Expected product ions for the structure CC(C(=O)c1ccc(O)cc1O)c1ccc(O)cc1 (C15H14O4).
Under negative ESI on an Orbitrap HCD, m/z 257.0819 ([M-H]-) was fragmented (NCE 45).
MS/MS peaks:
mz,intensity,formula
65.0392,80,C5H5-
80.0263,245,C5H4O-
91.0185,199,C6H3O-
93.0341,186,C6H5O-
107.0133,62,C6H3O2-
108.0212,999,C6H4O2-
109.0290,705,C6H5O2-
119.0497,72,C8H7O-
135.0083,177,C7H3O3-
136.0161,641,C7H4O3-
148.0161,112,C8H4O3-
153.0189,77,
